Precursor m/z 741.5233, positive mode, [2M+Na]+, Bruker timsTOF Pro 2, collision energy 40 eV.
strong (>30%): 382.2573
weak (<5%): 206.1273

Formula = C20H33N5O
Fragments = 382.2573 C20H33N5NaO+; 206.1273 C9H17N3NaO+
Smiles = CC(CN1CCN(C)CC1)NC(=O)N1CCC(Cc2cccnc2)CC1
Name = N-[1-(4-methylpiperazin-1-yl)propan-2-yl]-4-[(pyridin-3-yl)methyl]piperidine-1-carboxamide
